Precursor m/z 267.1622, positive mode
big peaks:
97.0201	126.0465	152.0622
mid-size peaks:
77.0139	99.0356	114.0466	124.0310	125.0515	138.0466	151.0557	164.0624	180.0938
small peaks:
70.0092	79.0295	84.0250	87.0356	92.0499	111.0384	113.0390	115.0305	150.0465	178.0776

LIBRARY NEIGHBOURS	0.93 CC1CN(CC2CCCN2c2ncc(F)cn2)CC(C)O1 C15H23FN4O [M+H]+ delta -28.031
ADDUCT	[M+H]+
NEUTRAL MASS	266.1543
FORMULA	C13H19FN4O
FRAGMENTS	152.0622 C7H7FN3+, 138.0466 C6H5FN3+, 126.0465 C5H5FN3+, 124.0310 C5H3FN3+, 114.0466 C4H5FN3+, 99.0356 C4H4FN2+, 97.0201 C4H2FN2+, 77.0139 C4HN2+
GROUPS	tertiary amine, morpholine, pyrrolidine, pyrimidine, aryl fluoride
SMILES	Fc1cnc(N2CCCC2CN2CCOCC2)nc1
INSTRUMENT	Bruker timsTOF Pro 2
COLLISION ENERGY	60 eV
CCS	156.7
